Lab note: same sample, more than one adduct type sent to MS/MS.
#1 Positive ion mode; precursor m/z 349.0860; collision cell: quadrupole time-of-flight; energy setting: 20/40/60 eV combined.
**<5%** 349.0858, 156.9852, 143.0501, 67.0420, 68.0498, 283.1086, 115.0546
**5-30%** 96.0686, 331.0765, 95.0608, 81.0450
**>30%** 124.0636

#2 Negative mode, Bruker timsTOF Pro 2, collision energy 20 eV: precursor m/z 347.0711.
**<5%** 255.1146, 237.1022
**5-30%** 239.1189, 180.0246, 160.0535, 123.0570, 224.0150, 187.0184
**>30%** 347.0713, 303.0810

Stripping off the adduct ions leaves 348.0787 from 349.0860 as [M+H]+; 348.0784 from 347.0711 as [M-H]-.
formula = C16H16N2O5S
fragments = from the [M-H]- precursor, 303.0810 C15H15N2O3S-; 187.0184 C6H7N2O3S-; 180.0246 C9H8O2S-; 160.0535 C10H8O2-; 123.0570 C6H7N2O-
smiles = Cn1cccc(NS(=O)(=O)c2cc(C(=O)O)cc3c2CCC3)c1=O
name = 7-[(1-methyl-2-oxo-1,2-dihydropyridin-3-yl)sulfamoyl]-2,3-dihydro-1H-indene-5-carboxylic acid
